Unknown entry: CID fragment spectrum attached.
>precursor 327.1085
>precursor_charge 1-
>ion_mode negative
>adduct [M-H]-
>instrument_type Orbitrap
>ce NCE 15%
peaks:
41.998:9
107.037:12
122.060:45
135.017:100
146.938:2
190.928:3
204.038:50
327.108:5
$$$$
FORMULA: C14H15F3N4O2
SMILES: O=C(NCCn1ccc(C(F)(F)F)n1)Nc1cccc(OC)c1
